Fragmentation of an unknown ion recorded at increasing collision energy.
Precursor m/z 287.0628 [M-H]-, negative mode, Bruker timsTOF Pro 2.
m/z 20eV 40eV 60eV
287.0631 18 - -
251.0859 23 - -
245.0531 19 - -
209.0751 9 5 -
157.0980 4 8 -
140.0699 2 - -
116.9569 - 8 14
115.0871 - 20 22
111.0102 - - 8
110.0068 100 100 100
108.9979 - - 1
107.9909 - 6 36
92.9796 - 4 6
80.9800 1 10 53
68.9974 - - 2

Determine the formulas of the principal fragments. 251.0859 C12H15N2O2S-; 245.0531 C10H14ClN2OS-; 116.9569 C4H2ClS-; 115.0871 C5H11N2O-; 110.0068 C5H4NS-; 107.9909 C5H2NS-; 80.9800 C4HS-. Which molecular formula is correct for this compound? C12H17ClN2O2S. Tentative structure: c1(CNC(=O)C(NC(C)=O)C(C)C)ccc(Cl)s1.
